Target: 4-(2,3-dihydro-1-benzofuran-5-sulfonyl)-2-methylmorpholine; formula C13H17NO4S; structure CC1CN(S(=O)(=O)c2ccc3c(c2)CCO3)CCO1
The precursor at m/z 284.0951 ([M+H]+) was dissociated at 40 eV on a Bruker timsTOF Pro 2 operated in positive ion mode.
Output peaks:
91.054/36.2
107.049/2.7
119.049/100.0
135.044/29.9
147.055/3.3
183.011/6.7
